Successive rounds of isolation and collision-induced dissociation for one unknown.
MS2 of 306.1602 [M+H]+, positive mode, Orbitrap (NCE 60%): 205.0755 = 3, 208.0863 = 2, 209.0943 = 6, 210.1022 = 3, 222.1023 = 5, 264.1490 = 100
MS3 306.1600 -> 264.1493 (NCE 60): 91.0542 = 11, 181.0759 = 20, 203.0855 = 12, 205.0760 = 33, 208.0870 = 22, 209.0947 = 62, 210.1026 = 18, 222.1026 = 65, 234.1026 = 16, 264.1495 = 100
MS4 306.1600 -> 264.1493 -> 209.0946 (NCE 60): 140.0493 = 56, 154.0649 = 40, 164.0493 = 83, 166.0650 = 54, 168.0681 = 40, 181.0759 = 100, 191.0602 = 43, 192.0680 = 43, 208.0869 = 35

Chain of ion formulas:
C19H20N3O+ -(C2H2O)-> C17H18N3+ -(C4H7)-> C13H11N3+
So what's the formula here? C19H19N3O. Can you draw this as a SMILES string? CC(=O)Nc1nc2c(c(-c3ccccc3)c1C#N)CCCCC2.
